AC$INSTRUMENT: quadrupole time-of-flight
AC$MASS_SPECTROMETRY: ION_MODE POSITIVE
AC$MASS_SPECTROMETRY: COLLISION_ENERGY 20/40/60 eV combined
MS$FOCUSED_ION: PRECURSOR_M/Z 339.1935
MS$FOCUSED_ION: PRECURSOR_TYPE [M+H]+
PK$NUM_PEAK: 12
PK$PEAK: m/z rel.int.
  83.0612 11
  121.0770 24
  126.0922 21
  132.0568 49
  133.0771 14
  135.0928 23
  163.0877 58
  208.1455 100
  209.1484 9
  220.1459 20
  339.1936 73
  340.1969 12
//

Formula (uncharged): C18H22N6O. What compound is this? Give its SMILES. CCN1C(=O)CCC(CNc2ccnc(C#N)c2)C1c1nccn1C.
